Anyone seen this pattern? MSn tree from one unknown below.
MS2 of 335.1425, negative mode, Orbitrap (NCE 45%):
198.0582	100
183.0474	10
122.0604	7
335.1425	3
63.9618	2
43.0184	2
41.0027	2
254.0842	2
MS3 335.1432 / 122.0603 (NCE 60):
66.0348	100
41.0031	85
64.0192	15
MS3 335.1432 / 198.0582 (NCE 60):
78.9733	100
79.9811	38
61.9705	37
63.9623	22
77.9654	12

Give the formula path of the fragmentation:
C17H23N2O3S-, minus C10H15NO2S gives C7H8NO-
C17H23N2O3S-, minus C8H11NO gives C9H12NO2S-
- How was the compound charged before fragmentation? [M-H]-
- Deduce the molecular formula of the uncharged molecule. C17H24N2O3S
- Proposed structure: Cc1cc(C)c(S(=O)(=O)NCCC(O)c2cccn2C)cc1C
